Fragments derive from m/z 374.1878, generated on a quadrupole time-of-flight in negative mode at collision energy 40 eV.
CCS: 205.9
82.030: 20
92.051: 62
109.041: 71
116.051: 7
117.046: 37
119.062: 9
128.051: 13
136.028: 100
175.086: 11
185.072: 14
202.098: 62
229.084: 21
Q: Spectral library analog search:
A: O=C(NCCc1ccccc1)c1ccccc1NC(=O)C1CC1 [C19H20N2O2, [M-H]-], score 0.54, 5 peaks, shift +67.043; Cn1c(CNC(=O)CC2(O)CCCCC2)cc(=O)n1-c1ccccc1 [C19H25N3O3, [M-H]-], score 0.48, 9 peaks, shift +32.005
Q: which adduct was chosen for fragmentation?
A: [M-H]-
Q: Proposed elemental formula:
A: C23H25N3O2
Q: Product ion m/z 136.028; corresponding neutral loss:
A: C17H20N
Q: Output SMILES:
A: Cc1ccc(C(C(=O)NCc2cc(=O)n(-c3ccccc3)n2C)C2CC2)cc1
Q: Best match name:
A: 2-cyclopropyl-N-[(2-methyl-5-oxo-1-phenyl-2,5-dihydro-1H-pyrazol-3-yl)methyl]-2-(4-methylphenyl)acetamide
